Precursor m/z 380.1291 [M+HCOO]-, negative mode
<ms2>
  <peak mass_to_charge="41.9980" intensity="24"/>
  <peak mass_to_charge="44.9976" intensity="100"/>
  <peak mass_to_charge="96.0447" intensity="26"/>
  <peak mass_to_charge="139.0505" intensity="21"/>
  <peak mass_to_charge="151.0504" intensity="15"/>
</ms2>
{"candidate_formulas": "C16H19ClFN5 (-1.2 ppm), C16H21N3O3S (+1.6 ppm), C13H19F6NO2 (-3.3 ppm), C17H14FN7 (+4.3 ppm), C13H20ClF2N5O (-4.6 ppm); 30 CHNOPSFCl formulas within 5 ppm", "formula": "C16H21N3O3S", "groups": "amide; tertiary amine; thioether; furan", "smiles": "Cc1noc(C)c1C(=O)NCC(c1ccoc1)N1CCSCC1", "instrument": "Orbitrap ID-X", "collision_energy": "NCE 60"}
